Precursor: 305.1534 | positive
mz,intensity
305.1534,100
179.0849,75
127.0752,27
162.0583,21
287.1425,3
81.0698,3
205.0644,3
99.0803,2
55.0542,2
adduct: [M+H]+
formula: C13H24N2O4S
neutral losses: H2O (water) to 287.1425
smiles: CC1CC(C(=O)NC2CCCN(S(C)(=O)=O)C2)CCO1
instrument: Orbitrap ID-X
collision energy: NCE 20%
